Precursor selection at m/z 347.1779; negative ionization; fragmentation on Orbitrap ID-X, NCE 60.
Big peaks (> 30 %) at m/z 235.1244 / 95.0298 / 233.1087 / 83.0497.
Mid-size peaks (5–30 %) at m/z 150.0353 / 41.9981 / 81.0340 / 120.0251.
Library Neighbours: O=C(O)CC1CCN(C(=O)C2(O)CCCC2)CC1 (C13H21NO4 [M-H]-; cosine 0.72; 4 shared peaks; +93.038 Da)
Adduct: [M-H]-
Neutral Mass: 348.1849
Candidate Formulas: C11H27ClF2N6O2 (-0.1 ppm), C19H25FN2O3 (+0.7 ppm), C15H29F4O2P (+3.0 ppm), C14H29ClN6S (-3.2 ppm), C14H25F5N2O2 (+4.5 ppm); 22 CHNOPSFCl formulas within 5 ppm
Formula: C19H25FN2O3
Fragments: 95.0298 C6H4F-, 83.0497 C5H7O-, 81.0340 C5H5O-, 41.9981 CNO-
Smiles: O=C(NCc1ccc(F)cc1)C1CCN(C(=O)C2(O)CCCC2)CC1
